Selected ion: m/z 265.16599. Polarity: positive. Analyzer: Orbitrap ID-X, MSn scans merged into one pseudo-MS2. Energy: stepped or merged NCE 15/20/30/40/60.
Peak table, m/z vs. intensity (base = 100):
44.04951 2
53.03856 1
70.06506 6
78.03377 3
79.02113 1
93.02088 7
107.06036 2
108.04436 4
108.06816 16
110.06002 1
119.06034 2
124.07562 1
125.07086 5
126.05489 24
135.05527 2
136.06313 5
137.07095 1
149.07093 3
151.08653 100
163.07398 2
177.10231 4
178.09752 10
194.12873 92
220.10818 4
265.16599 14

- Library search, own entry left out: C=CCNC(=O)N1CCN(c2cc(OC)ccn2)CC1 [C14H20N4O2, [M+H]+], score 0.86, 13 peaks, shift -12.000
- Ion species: [M+H]+
- Formula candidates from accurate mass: C13H20N4O2 (+0.3 ppm), C13H28OS2 (+2.1 ppm), C8H21ClN8 (+3.6 ppm), C10H21FN4O3 (-4.0 ppm)
- Which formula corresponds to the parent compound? C13H20N4O2
- From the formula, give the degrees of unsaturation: 6
- Assigned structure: CCNC(=O)N1CCN(c2cc(OC)ccn2)CC1
